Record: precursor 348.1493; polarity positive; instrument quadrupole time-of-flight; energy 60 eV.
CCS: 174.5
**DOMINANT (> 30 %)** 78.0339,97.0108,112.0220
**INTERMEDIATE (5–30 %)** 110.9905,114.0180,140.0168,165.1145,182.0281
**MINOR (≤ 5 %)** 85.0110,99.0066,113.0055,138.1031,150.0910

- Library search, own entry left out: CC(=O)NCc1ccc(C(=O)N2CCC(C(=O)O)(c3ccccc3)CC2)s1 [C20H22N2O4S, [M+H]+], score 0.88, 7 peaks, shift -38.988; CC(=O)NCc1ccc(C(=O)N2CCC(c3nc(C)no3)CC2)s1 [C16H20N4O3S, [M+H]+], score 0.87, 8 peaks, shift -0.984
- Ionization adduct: [M+H]+
- Candidate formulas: C16H21N5O2S (+1.2 ppm), C11H25NO11 (-2.1 ppm), C13H23Cl2N7 (+8.1 ppm); 63 CHNOPSFCl formulas within 10 ppm
- Composition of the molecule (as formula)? C16H21N5O2S
- Formula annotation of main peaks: 182.0281 C8H8NO2S+, 165.1145 C8H13N4+, 140.0168 C6H6NOS+, 112.0220 C5H6NS+, 110.9905 C5H3OS+, 97.0108 C5H5S+
- Translate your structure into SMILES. n1nc(C(C)C)n2c1CN(C(=O)c1ccc(CNC(C)=O)s1)CC2
- Compound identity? N-({5-[3-(propan-2-yl)-5H,6H,7H,8H-[1,2,4]triazolo[4,3-a]pyrazine-7-carbonyl]thiophen-2-yl}methyl)acetamide
